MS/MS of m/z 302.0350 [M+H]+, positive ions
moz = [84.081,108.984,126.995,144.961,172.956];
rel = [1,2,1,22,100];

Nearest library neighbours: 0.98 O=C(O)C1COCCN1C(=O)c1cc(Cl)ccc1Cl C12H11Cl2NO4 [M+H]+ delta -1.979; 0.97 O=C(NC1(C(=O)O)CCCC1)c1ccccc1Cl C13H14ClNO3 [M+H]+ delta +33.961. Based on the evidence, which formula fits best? C13H13Cl2NO3. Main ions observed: 172.956 C7H3Cl2O+, 144.961 C6H3Cl2+. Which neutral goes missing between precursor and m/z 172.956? C6H11NO2. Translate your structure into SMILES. O=C(NC1(C(=O)O)CCCC1)c1cccc(Cl)c1Cl. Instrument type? Bruker timsTOF Pro 2. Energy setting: 40 eV. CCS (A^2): 160.0.
